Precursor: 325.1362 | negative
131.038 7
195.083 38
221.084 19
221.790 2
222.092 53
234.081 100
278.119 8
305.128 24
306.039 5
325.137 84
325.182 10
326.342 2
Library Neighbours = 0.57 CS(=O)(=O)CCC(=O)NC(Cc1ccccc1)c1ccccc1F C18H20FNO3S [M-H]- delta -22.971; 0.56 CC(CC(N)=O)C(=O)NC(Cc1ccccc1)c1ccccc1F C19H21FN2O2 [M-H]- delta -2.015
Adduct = [M-H]-
Formula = C19H19FN2O2
Fragments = 305.128 C19H17N2O2-; 278.119 C18H16NO2-; 234.081 C12H11FN2O2-; 222.092 C15H12NO-; 221.084 C15H11NO-; 131.038 C8H5NO-
Smiles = O=C1CCC(C(=O)NC(Cc2ccccc2)c2ccccc2F)N1
Instrument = Bruker timsTOF Pro 2
Collision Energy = stepped 20/40/60 eV
